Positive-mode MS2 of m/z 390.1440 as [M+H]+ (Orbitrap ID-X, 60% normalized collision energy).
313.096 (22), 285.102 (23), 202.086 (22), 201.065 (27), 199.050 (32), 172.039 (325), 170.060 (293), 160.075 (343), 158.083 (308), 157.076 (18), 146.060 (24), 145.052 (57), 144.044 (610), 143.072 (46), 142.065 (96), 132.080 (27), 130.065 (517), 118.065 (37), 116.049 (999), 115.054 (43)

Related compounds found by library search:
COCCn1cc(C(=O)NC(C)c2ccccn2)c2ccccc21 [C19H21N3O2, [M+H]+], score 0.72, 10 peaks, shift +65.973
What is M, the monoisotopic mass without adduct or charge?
389.1376
Formula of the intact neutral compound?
C22H19N3O4
Can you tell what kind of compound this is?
Carboxylic acids and derivatives
Structure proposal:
COC(=O)C(Cc1c[nH]c2ccccc12)NC(=O)c1cc(=O)[nH]c2ccccc12
